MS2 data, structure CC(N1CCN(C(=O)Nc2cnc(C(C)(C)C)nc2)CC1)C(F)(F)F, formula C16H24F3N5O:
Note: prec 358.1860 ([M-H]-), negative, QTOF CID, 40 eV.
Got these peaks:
68.9954|5 106.0474|7 111.0930|9 150.1034|25 161.0588|15 176.0831|100 288.1821|68 358.1852|98
Collision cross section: 203.4
